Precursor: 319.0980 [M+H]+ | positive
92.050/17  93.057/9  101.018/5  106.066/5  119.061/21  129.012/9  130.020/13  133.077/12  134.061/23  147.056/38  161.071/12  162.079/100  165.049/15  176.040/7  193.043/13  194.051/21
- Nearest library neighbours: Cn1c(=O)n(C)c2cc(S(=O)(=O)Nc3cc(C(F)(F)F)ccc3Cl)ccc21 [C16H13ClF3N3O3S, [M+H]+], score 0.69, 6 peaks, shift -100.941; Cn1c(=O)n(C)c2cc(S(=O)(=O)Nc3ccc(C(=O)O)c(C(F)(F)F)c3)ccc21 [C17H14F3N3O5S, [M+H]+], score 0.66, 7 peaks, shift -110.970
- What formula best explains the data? C13H14N6O2S
- What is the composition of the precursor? C13H15N6O2S+
- Inferred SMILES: Cc1nnc(CSc2nnnn2-c2cc(C)ccc2OC)o1
- Instrument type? Bruker timsTOF Pro 2
- Which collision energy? 20/40/60 eV combined
- CCS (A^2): 171.4
